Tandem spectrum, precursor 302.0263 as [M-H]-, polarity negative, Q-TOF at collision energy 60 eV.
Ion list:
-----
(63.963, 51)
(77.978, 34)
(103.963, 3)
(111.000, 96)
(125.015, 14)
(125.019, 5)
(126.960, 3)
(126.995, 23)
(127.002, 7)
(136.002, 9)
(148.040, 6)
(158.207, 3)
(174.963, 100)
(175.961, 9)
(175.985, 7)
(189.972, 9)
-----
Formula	C12H14ClNO4S
Smiles	CC1(NS(=O)(=O)c2cc(Cl)ccc2C(=O)O)CCC1
